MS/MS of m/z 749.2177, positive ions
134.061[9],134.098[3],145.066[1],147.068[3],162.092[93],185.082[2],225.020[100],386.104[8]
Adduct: [2M+Na]+
Based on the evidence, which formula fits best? C18H21NO5S
Main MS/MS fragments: 386.104 C18H21NNaO5S+, 225.020 C8H10NaO4S+, 162.092 C10H12NO+, 147.068 C9H9NO+, 134.098 C9H12N+, 134.061 C8H8NO+
Substructure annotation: methoxy, aniline nitrogen, sulfonamide, benzene ring
Tentative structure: O=S(=O)(c1cc(OC)ccc1OC)N1CC(C)Oc2cc(C)ccc21
Putative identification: 4-(2,5-dimethoxybenzenesulfonyl)-2,7-dimethyl-3,4-dihydro-2H-1,4-benzoxazine
Instrument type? Bruker timsTOF Pro 2
Energy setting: 60 eV
Collision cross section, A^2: 255.3
